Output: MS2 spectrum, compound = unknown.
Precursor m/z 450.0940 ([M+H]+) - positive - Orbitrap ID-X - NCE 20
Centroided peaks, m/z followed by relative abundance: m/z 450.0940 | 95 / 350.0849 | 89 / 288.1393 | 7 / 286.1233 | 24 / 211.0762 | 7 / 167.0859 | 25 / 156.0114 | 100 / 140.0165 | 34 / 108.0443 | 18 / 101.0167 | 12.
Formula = C23H19N3O3S2
Smiles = O=C(Nc1ccc(S(=O)(=O)Nc2nccs2)cc1)C(c1ccccc1)c1ccccc1
